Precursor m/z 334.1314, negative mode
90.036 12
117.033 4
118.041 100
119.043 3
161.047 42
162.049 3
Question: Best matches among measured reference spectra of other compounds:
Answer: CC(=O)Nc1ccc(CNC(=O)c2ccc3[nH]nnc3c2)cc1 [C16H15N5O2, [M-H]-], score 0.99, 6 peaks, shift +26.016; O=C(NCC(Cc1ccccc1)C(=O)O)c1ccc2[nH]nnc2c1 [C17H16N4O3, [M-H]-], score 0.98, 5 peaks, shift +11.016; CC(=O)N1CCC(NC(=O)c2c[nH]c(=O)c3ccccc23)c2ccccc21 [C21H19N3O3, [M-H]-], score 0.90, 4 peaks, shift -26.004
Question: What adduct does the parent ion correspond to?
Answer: [M-H]-
Question: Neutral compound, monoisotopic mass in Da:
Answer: 335.1382
Question: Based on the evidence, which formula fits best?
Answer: C18H17N5O2
Question: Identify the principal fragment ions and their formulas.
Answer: 161.047 C7H5N4O-; 118.041 C6H4N3-; 117.033 C8H5O-; 90.036 C6H4N-
Question: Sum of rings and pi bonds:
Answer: 13
Question: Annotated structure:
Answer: O=C(NCc1ccc(NC(=O)C2CC2)cc1)c1ccc2[nH]nnc2c1
Question: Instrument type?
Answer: Bruker timsTOF Pro 2
Question: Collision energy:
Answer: 40 eV
Question: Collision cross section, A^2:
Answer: 196.1
